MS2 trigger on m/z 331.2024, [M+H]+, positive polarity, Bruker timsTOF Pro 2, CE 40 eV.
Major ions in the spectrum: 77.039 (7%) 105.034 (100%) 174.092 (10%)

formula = C19H26N2O3
smiles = CCC(NC(=O)C1CCCN1C(=O)c1ccccc1)C1CCCO1
name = 1-benzoyl-N-[1-(oxolan-2-yl)propyl]pyrrolidine-2-carboxamide
